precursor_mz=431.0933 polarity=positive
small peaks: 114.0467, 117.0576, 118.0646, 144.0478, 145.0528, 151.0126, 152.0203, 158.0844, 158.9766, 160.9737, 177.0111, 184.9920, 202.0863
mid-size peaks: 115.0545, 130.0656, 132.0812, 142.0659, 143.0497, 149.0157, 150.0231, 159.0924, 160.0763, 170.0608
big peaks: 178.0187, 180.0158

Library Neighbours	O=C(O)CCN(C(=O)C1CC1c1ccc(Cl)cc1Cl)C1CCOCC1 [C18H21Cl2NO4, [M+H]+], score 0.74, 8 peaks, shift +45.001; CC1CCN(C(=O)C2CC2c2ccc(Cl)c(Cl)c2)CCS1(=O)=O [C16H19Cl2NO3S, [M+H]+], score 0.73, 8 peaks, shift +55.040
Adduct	[M+H]+
Candidate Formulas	C22H20Cl2N2O3 (+2.2 ppm), C15H21F2O10P (+4.6 ppm), C12H17F3N6O6S (-5.1 ppm), C13H21ClFN4O7P (+9.3 ppm); 316 CHNOPSFCl formulas within 10 ppm
Formula	C22H20Cl2N2O3
Fragments	160.0763 C10H10NO+; 159.0924 C10H11N2+; 149.0157 C9H6Cl+; 132.0812 C9H10N+; 115.0545 C9H7+
Smiles	COC(=O)C(Cc1c[nH]c2ccccc12)NC(=O)C1CC1c1ccc(Cl)cc1Cl
Instrument	Bruker timsTOF Pro 2
Collision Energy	60 eV
Ccs	195.9
